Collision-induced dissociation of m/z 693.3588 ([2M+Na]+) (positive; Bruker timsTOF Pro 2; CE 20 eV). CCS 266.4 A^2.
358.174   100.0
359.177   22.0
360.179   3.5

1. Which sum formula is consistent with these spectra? C17H25N3O4
2. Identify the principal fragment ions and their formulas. 358.174 C17H25N3NaO4+
